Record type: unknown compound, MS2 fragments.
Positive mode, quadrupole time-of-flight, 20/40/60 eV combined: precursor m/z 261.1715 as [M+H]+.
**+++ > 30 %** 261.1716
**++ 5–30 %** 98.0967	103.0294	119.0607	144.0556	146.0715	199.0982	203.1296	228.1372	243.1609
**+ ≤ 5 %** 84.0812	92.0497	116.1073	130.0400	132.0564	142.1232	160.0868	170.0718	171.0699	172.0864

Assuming [M+H]+, subtracting the adduct gives 261.1715 - 1.0073 = 260.1642 Da for the neutral.
8 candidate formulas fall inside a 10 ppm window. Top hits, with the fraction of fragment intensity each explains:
C14H20N4O +2.0 ppm, 80%
C11H21FN4O2 -2.4 ppm, 16%
C12H25N2O2P -4.4 ppm, 14%
C9H20F4N4 +7.0 ppm, 16%
C7H17FN10 +7.9 ppm, 50%
The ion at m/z 243.1609 discriminates the candidates: C14H20N4O gives C14H19N4+, while C7H17FN10 offers no subformula.
With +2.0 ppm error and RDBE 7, C14H20N4O fits the fragments better than the alternatives.
So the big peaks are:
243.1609 C14H19N4+, loss of water (H2O)
228.1372 C13H16N4+, loss of CH5O
203.1296 C11H15N4+, loss of C3H6O
199.0982 C11H11N4+, loss of C3H10O
146.0715 C8H8N3+, loss of C6H13NO
144.0556 C8H6N3+, loss of C6H15NO
119.0607 C7H7N2+, loss of C7H14N2O
103.0294 C6H3N2+, loss of C8H18N2O
98.0967 C6H12N+, loss of C8H9N3O
The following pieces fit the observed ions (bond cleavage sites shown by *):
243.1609 *C(C)CN1CCN(c2ccc(C#N)nc2)C(C)C1
203.1296 *N1CCN(c2ccc(C#N)nc2)C(C)C1
199.0982 *N1CCN(c2ccc(C#N)nc2)C(C)C1
103.0294 *c1ccc(C#N)nc1
Annotation: CC(O)CN1CCN(c2ccc(C#N)nc2)C(C)C1, C14H20N4O
